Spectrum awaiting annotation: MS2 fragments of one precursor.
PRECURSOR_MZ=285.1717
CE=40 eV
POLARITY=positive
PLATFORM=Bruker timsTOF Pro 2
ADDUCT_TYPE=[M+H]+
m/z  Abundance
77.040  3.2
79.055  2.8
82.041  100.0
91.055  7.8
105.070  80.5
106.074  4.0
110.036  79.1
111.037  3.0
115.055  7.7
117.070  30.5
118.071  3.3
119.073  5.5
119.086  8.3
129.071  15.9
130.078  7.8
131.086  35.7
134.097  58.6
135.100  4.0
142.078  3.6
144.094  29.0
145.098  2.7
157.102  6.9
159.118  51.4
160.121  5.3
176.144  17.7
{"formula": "C16H20N4O", "name": "1-[2-methyl-4-(4-methylphenyl)pyrrolidin-1-yl]-2-(1H-1,2,4-triazol-3-yl)ethan-1-one", "smiles": "Cc1ccc(C2CC(C)N(C(=O)Cc3nc[nH]n3)C2)cc1"}
